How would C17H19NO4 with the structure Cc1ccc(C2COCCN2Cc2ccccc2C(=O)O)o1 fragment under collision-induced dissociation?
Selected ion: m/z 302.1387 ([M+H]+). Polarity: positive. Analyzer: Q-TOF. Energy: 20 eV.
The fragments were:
109.065 [4] (C7H9O+)
135.045 [10] (C8H7O2+)
160.076 [24] (C10H10NO+)
178.087 [100] (C10H12NO2+)
206.082 [11] (C11H12NO3+)
284.128 [2] (C17H18NO3+)
302.139 [49] (C17H20NO4+)
Collision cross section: 164.6
